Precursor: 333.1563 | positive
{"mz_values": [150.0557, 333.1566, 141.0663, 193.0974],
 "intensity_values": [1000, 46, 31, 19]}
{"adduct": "[M+H]+", "candidate_formulas": "C8H22ClFN8O3 (+0.8 ppm), C16H20N4O4 (+1.7 ppm), C11H20F4N4O3 (+5.6 ppm), C9H25N4O7P (+8.8 ppm), C13H21F5N2O2 (-9.9 ppm); 49 CHNOPSFCl formulas within 10 ppm", "formula": "C16H20N4O4", "groups": "amide, methoxy, pyridine, morpholine", "smiles": "COc1nc(C)ccc1C(=O)N1CC(C)OC(c2nc(C)no2)C1", "instrument": "Bruker timsTOF Pro 2", "collision_energy": "20 eV", "ccs": "176.3"}
